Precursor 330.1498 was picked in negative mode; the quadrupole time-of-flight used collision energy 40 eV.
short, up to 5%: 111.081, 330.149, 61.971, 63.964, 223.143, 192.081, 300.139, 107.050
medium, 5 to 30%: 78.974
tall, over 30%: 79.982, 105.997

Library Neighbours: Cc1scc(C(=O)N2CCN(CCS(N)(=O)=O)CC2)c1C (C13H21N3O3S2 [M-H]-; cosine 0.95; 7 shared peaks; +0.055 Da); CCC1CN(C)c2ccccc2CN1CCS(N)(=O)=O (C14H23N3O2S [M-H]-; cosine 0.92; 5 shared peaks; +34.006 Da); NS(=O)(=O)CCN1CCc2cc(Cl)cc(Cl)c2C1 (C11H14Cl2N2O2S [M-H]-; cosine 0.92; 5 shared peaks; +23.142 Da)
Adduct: [M-H]-
Neutral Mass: 331.1566
Formula: C14H25N3O4S
Fragments: 111.081 C7H11O-, 105.997 C2H4NO2S-, 79.982 H2NO2S-, 78.974 HNO2S-
Rdbe: 4
Smiles: C=C(C)C1OCCC1C(=O)N1CCN(CCS(N)(=O)=O)CC1
